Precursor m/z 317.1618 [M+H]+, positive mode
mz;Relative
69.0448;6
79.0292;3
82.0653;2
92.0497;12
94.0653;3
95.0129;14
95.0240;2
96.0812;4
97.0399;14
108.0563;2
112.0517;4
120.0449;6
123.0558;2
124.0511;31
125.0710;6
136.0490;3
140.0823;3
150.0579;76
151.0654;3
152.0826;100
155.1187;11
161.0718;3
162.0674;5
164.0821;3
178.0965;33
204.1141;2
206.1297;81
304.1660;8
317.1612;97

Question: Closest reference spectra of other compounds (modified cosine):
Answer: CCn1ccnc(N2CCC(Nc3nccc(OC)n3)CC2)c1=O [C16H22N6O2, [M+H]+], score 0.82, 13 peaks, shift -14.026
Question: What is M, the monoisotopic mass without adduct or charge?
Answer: 316.1535
Question: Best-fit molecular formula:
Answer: C16H20N4O3
Question: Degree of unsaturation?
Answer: 9
Question: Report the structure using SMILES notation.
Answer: CCn1ccnc(N2CCC(NC(=O)c3ccco3)CC2)c1=O
Question: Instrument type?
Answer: Bruker timsTOF Pro 2
Question: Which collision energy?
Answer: 20/40/60 eV combined
Question: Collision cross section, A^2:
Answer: 172.6
